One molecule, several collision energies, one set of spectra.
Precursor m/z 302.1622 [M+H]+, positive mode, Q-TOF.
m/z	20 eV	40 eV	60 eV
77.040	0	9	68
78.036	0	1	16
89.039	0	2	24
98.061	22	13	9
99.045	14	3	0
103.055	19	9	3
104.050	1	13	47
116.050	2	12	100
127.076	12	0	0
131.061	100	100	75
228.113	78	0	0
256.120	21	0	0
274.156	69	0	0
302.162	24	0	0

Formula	C15H19N5O2
Smiles	CCOC1CC(C(=O)NCc2ccc(-c3nnn[nH]3)cc2)C1
